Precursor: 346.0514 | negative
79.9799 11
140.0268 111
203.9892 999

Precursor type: [M-H]-
Which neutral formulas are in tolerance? C11H20F2NO3PS2 (-1.0 ppm), C14H18ClNO5S (-2.1 ppm), C10H12Cl2FN9 (+2.9 ppm), C12H9N7O6 (-7.9 ppm); 100 CHNOPSFCl formulas within 10 ppm
Which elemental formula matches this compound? C14H18ClNO5S
Exercise: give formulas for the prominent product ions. 203.9892 C7H7ClNO2S-
Which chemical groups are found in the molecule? carboxylic acid, sulfonamide, benzene ring, aryl chloride
In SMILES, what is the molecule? Cc1ccc(Cl)cc1S(=O)(=O)NCC1(C(=O)O)CCOCC1
Chemical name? 4-[(5-chloro-2-methylbenzenesulfonamido)methyl]oxane-4-carboxylic acid
Instrument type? Bruker timsTOF Pro 2
CE: 40 eV
Collision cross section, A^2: 174.6
